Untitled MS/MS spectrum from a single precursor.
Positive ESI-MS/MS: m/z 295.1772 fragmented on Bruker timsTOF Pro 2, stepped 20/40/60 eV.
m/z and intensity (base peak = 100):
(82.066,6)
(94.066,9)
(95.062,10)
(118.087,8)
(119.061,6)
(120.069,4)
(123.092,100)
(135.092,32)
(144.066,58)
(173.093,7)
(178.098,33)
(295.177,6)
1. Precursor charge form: [M+H]+
2. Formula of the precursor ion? C14H23N4O3+
3. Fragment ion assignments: 178.098 C9H12N3O+; 144.066 C6H10NO3+; 135.092 C8H11N2+; 123.092 C7H11N2+; 95.062 C5H7N2+
4. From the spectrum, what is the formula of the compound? C14H22N4O3
5. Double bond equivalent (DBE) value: 6
6. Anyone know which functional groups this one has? alcohol; urea; pyrrolidine; pyrazole
7. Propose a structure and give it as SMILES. Cn1ncc(C2CC2)c1CNC(=O)N1CC(O)CC1CO
